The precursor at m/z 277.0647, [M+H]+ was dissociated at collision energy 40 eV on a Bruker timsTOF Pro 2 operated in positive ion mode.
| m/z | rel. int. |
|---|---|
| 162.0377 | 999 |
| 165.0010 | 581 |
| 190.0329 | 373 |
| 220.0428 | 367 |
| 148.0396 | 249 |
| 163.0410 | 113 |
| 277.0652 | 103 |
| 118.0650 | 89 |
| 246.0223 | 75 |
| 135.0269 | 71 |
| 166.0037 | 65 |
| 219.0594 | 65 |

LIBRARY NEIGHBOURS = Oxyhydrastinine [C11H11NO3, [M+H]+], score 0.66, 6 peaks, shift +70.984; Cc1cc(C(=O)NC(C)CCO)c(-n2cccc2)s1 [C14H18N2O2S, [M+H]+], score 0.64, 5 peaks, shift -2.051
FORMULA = C13H12N2O3S
SMILES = CNC(=O)c1sc(-c2ccc3c(c2)OCO3)nc1C
